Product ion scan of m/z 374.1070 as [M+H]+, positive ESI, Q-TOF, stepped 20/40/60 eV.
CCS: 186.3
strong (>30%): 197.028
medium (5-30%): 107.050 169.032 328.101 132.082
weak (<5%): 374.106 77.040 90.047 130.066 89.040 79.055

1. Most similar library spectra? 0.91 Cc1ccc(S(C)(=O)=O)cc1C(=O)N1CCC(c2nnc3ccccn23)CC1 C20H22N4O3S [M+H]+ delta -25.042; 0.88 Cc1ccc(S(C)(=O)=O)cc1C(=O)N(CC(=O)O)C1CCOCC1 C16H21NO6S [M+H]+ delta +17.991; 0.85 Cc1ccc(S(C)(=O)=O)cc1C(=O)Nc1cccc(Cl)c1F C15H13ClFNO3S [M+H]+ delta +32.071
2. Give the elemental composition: C19H19NO5S
3. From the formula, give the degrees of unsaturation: 11
4. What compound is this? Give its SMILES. c1(C)ccc(S(C)(=O)=O)cc1C(=O)N1Cc2ccccc2CC1C(=O)O
